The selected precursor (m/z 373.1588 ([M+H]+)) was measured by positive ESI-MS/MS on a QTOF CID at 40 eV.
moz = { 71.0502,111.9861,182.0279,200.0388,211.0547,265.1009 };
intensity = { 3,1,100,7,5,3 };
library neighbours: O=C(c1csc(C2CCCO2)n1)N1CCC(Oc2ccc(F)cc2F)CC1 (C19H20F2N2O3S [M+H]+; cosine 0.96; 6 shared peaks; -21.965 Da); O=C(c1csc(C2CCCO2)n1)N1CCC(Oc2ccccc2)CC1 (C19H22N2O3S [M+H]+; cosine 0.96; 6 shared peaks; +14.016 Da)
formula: C20H24N2O3S
smiles: Cc1ccc(OC2CCN(C(=O)c3csc(C4CCCO4)n3)CC2)cc1
name: 4-(4-methylphenoxy)-1-[2-(oxolan-2-yl)-1,3-thiazole-4-carbonyl]piperidine
